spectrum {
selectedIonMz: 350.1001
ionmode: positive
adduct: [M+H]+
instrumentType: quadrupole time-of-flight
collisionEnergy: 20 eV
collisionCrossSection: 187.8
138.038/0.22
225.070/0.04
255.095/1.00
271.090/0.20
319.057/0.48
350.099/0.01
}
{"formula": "C16H19N3O2S2", "fragments": "319.057 C15H15N2O2S2+, 255.095 C15H15N2S+, 225.070 C10H13N2O2S+, 138.038 C7H8NS+", "smiles": "CNS(=O)(=O)c1ccc2c(c1)CCN2Cc1cnc(C2CC2)s1", "name": "1-[(2-cyclopropyl-1,3-thiazol-5-yl)methyl]-N-methyl-2,3-dihydro-1H-indole-5-sulfonamide"}
